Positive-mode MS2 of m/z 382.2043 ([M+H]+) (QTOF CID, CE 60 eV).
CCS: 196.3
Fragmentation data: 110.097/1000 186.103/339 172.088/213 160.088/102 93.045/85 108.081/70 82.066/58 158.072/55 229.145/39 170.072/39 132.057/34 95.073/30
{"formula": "C21H24FN5O", "smiles": "Cc1ccc(NC(=O)C(C)N2CCC(c3nnc4ccccn34)CC2)cc1F"}
